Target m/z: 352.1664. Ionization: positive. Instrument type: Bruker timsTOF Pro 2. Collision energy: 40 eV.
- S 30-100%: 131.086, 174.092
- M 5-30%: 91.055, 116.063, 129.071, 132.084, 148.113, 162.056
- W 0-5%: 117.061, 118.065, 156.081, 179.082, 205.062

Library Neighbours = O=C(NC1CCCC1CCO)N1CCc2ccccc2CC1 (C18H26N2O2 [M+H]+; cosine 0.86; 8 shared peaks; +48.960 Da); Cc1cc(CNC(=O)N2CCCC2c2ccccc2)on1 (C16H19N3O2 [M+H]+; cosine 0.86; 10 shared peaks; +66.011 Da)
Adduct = [M+H]+
Formula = C20H21N3O3
Fragments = 174.092 C11H12NO+; 162.056 C9H8NO2+; 156.081 C11H10N+; 148.113 C10H14N+; 131.086 C10H11+; 129.071 C10H9+; 116.063 C9H8+; 91.055 C7H7+
Diagnostic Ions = 91.055 = benzyl/tropylium
Smiles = CC1c2ccccc2CCN1C(=O)NCCn1c(=O)oc2ccccc21
Name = 1-methyl-N-[2-(2-oxo-2,3-dihydro-1,3-benzoxazol-3-yl)ethyl]-1,2,3,4-tetrahydroisoquinoline-2-carboxamide
